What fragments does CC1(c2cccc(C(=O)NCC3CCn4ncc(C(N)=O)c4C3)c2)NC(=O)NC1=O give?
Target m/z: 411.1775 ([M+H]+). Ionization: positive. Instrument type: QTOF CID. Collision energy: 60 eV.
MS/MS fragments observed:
77.0385	9
106.0652	16
133.0764	14
161.0716	100
217.0618	24
234.1028	9
263.1050	11
289.1090	31
361.1168	27
Collision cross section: 190.4
